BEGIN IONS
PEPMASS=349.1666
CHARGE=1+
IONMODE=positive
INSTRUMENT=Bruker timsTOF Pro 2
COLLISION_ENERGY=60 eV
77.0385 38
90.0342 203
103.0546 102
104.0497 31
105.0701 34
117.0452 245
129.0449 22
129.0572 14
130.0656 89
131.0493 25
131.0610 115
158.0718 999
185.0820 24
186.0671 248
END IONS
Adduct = [M+H]+
Neutral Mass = 348.1586
Precursor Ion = C20H21N4O2+
Fragments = 186.0671 C10H8N3O+, 158.0718 C9H8N3+, 90.0342 C6H4N+
Diagnostic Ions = 77.0385 = phenyl
Formula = C20H20N4O2
Groups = amide; benzene ring; morpholine
Smiles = Cc1nnc(-c2ccc(C(=O)N3CCOCC3c3ccccc3)cc2)[nH]1
